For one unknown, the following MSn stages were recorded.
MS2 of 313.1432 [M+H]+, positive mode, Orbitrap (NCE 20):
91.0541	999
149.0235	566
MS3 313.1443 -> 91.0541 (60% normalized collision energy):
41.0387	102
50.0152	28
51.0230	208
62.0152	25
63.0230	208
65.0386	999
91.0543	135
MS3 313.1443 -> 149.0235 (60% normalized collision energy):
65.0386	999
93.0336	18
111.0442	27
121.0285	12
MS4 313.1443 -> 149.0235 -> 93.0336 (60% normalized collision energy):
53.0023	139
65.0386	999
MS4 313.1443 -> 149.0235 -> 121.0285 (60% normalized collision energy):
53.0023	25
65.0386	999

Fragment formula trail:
C19H21O4+ -(C12H14O4)-> C7H7+
C19H21O4+ -(C11H16O)-> C8H5O3+ -(C2O2)-> C6H5O+
C19H21O4+ -(C11H16O)-> C8H5O3+ -(CO)-> C7H5O2+
Formula	C19H20O4
Name	Benzyl butyl phthalate
Smiles	CCCCOC(=O)c1ccccc1C(=O)OCc1ccccc1
